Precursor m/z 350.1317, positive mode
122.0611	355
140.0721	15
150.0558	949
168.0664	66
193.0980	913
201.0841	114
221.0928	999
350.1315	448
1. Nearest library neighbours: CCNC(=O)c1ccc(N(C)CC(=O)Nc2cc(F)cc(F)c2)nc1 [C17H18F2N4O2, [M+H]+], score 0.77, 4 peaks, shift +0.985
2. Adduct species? [M+H]+
3. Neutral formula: C17H17F2N3O3
4. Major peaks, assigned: 221.0928 C11H13N2O3+, 201.0841 C9H11F2N2O+
5. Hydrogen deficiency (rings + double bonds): 10
6. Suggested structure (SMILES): COc1cccc(CC(=O)N(C)CC(=O)Nc2cc(F)cc(F)c2)n1
7. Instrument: Bruker timsTOF Pro 2
8. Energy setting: 20 eV
9. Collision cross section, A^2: 181.4
